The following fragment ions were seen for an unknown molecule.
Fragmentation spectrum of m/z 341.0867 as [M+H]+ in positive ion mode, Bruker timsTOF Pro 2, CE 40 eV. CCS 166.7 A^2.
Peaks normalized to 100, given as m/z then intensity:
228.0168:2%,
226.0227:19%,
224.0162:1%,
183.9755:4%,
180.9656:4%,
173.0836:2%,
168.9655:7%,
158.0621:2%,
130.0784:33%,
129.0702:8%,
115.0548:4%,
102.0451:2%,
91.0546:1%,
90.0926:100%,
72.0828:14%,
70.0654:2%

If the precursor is [M+H]+, then M = 341.0867 - 1.0073 = 340.0794 Da.
The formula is C15H21BrN2O2 (+2.3 ppm, RDBE 6).
Candidate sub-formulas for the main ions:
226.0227 C10H13BrN+, loss of C5H9NO2
130.0784 C10H10+, loss of C5H12BrN2O2
129.0702 C10H9+, loss of C5H13BrN2O2
90.0926 C4H12NO+, loss of C11H10BrNO
72.0828 C4H10N+, loss of C11H12BrNO2
Interpreted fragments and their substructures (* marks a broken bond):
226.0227 *NCC1(c2cccc(Br)c2)CC1
130.0784 *CC1(c2cccc(*)c2)CC1
129.0702 *CC1(c2cccc(*)c2)CC1
90.0926 *N(C)C(C)CO
Structure: CC(CO)N(C)C(=O)NCC1(c2cccc(Br)c2)CC1 (C15H21BrN2O2).
